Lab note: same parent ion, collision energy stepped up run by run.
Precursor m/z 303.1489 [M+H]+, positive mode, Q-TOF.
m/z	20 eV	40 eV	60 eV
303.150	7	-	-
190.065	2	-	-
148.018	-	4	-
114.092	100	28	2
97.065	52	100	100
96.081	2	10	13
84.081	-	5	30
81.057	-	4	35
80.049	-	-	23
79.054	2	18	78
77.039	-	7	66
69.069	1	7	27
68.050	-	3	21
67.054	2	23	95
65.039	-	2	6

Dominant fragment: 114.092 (C6H12NO+) at low energy, 97.065 (C6H9O+) at high energy.
Question: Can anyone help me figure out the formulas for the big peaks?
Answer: 114.092 C6H12NO+; 97.065 C6H9O+; 96.081 C6H10N+; 84.081 C5H10N+; 81.057 C5H7N+; 80.049 C5H6N+; 79.054 C6H7+; 77.039 C6H5+
Question: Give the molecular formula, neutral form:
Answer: C12H22N4O3S
Question: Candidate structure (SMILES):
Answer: CC(C)n1cc(S(=O)(=O)NC2(CN)CCOCC2)cn1
